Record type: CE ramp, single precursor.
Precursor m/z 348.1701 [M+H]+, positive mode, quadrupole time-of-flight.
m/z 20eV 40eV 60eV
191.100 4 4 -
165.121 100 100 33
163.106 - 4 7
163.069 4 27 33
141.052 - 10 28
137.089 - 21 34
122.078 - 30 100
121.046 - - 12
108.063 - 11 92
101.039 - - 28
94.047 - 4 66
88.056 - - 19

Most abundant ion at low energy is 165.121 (C7H15F2N2+); at high energy it is 122.078 (C5H10F2N+).
Fragments	165.121 C7H15F2N2+; 163.069 C6H9F2N2O+; 137.089 C5H11F2N2+; 122.078 C5H10F2N+; 108.063 C4H8F2N+; 94.047 C3H6F2N+; 88.056 C4H7FN+
Formula	C16H21F4N3O
Smiles	CC(NC(=O)N1CCCN(CC(F)F)CC1)c1cccc(F)c1F
